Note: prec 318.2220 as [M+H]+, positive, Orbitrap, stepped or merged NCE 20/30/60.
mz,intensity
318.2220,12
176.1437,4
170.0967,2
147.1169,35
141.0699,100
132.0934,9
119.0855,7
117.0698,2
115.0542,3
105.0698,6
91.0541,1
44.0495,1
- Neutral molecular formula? C23H27N
- Assigned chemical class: Naphthalenes
- Which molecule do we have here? butenafine
- Annotation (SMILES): CN(Cc1ccc(C(C)(C)C)cc1)Cc1cccc2ccccc12
